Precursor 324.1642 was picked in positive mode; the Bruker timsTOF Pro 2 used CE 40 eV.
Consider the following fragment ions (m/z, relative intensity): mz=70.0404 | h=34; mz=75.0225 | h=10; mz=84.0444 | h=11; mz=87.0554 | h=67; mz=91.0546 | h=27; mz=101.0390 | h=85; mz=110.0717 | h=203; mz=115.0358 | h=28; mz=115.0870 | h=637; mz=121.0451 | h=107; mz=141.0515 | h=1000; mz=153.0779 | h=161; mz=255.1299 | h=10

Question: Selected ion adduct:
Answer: [M+H]+
Question: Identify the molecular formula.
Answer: C15H19F2N5O
Question: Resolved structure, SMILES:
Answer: CC(c1ccc(F)c(F)c1)N(C)C(=O)NCCCn1cncn1
